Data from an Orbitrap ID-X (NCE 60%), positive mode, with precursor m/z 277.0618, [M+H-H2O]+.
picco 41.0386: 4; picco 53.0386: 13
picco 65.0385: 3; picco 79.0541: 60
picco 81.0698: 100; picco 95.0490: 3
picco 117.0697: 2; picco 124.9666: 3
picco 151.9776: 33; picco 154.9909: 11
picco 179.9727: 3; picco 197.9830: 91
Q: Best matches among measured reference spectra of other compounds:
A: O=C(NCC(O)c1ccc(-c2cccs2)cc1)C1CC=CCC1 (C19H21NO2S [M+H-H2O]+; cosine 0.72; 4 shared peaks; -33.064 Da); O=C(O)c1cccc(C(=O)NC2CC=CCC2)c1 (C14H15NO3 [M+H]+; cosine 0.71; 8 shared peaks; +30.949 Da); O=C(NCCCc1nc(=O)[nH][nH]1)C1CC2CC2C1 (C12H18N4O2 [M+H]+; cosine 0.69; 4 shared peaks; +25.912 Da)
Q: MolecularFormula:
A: C11H13F3N2O2S
Q: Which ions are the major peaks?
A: 151.9776 C4HF3NS+; 81.0698 C6H9+; 79.0541 C6H7+; 53.0386 C4H5+; 41.0386 C3H5+
Q: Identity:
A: N-[(1-hydroxycyclopentyl)methyl]-5-(trifluoromethyl)-1,3-thiazole-4-carboxamide
Q: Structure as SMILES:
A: O=C(NCC1(O)CCCC1)c1ncsc1C(F)(F)F
